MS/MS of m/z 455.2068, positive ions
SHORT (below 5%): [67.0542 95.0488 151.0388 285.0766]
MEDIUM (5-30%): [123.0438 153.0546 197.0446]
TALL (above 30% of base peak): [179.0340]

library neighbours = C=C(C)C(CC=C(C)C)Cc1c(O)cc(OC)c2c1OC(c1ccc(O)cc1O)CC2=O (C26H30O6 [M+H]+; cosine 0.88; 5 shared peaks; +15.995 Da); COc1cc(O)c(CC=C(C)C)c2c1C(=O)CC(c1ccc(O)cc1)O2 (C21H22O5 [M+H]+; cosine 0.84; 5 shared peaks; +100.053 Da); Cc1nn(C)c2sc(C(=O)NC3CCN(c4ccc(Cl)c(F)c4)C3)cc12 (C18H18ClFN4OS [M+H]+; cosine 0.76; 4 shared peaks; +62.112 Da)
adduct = [M+H]+
formula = C26H30O7
instrument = Orbitrap ID-X
collision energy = NCE 60
